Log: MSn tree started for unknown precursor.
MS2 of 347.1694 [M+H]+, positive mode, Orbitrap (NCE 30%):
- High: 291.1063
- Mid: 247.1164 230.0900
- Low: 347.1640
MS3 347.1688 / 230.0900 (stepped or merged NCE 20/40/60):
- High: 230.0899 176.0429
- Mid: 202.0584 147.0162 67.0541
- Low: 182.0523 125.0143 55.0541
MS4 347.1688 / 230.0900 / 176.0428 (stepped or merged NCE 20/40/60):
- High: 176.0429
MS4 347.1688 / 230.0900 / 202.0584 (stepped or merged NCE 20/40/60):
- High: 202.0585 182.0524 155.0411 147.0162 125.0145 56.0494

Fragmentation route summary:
C15H22F3N4O2+, minus C5H11NO2 gives C10H11F3N3+, minus C4H6 gives C6H5F3N3+
C15H22F3N4O2+, minus C5H11NO2 gives C10H11F3N3+, minus C2H4 gives C8H7F3N3+
{"formula": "C15H21F3N4O2", "smiles": "CC(C)(C)OC(=O)NC1CCN(c2cc(C(F)(F)F)ncn2)CC1"}
